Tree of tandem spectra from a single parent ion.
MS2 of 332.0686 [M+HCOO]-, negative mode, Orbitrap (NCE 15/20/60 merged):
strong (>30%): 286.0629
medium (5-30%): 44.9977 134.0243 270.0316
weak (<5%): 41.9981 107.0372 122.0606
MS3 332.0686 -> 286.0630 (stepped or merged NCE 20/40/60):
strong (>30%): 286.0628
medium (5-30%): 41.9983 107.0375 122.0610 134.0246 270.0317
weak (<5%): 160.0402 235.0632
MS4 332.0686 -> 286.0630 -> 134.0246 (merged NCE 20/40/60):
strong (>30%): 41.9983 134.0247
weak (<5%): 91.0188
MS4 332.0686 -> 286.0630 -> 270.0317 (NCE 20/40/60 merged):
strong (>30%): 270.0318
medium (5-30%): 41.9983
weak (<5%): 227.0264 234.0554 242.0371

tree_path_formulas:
C17H15ClNO4- -(CH2O2)-> C16H13ClNO2- -(C9H9Cl)-> C7H4NO2-
C17H15ClNO4- -(CH2O2)-> C16H13ClNO2- -(CH4)-> C15H9ClNO2-
Question: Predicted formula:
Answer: C16H14ClNO2
Question: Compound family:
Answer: Cinnamic acids and derivatives / Cinnamic acid amides
Question: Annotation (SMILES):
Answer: COc1cccc(NC(=O)C=Cc2ccc(Cl)cc2)c1
